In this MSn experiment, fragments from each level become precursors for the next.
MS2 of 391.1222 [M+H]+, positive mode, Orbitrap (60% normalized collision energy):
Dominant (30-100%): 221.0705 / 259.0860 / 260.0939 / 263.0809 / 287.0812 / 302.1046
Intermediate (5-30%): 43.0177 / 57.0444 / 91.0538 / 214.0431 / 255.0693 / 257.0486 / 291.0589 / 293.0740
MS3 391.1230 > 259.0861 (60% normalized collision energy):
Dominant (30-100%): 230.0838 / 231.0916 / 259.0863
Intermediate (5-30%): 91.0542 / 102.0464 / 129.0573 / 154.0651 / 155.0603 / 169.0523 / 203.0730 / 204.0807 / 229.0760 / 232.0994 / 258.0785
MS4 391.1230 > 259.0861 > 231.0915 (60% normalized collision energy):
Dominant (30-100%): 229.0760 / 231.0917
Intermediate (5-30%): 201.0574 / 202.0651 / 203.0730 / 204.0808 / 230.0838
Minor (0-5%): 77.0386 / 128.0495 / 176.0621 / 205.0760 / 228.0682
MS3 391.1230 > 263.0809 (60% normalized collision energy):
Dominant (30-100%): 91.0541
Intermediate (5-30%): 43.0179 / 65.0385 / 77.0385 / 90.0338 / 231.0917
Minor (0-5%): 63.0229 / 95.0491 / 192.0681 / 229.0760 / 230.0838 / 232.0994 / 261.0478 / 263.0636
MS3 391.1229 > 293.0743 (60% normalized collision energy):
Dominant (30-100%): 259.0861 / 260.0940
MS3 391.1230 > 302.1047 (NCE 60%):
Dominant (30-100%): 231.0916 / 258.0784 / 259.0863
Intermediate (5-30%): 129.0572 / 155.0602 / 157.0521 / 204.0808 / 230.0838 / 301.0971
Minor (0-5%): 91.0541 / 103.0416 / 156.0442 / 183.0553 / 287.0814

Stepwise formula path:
C21H19N4O2S+ -(C5H8N2S)-> C16H11N2O2+
Formula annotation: C21H18N4O2S. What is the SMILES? CNc1nc(C)c(-c2nc3ccccc3c(=O)n2-c2ccc(C(C)=O)cc2)s1.
